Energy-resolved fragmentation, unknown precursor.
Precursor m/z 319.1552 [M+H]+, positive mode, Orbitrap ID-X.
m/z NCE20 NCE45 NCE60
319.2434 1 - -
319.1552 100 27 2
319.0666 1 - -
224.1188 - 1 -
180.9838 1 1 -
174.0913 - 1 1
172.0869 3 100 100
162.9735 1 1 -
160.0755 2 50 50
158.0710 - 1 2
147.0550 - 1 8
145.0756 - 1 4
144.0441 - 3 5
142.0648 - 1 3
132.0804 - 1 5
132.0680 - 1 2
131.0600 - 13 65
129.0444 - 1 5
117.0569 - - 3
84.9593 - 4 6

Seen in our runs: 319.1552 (C19H19N4O+) tops the low-energy scan, 172.0869 (C10H10N3+) tops the high-energy scan.
- For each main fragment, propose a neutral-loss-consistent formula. 172.0869 C10H10N3+, 160.0755 C10H10NO+, 131.0600 C8H7N2+
- Give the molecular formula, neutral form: C19H18N4O
- Translate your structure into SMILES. O=c1cccc2n1CC1CC2CN(c2cnc3ccccc3n2)C1
